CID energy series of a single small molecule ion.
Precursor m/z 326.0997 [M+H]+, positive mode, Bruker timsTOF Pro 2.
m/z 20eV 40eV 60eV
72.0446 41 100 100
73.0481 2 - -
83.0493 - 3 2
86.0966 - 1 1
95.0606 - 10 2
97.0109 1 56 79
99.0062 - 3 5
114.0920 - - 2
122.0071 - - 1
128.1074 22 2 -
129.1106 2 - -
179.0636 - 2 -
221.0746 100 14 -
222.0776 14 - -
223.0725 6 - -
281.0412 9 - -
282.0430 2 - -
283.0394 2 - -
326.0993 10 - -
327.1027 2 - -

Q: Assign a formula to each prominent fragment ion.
128.1074 C7H14NO+, 97.0109 C5H5S+, 72.0446 C3H6NO+
From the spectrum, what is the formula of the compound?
C14H19N3O2S2
Write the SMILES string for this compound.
CC(C)C(Sc1nnc(Cc2cccs2)o1)C(=O)N(C)C
